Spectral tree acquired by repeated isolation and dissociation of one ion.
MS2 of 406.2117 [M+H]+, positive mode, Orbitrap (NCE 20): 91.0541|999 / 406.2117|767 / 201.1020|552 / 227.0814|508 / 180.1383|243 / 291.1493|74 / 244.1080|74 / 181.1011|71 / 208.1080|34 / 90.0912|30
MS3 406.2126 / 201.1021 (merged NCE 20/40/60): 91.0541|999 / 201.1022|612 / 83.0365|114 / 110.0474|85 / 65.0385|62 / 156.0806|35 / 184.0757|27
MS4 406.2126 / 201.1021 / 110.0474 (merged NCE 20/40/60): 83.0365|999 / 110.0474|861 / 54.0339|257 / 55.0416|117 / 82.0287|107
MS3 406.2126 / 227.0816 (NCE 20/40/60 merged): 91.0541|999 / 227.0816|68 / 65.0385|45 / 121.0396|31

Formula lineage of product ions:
C24H28N3O3+, minus C12H15NO2 gives C12H13N2O+, minus C7H7 gives C5H6N2O+
C24H28N3O3+, minus C11H17NO gives C13H11N2O2+
1. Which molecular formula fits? C24H27N3O3
2. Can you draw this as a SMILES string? CC(C)(COCc1ccccc1)NC(=O)Nc1ccc(=O)n(Cc2ccccc2)c1
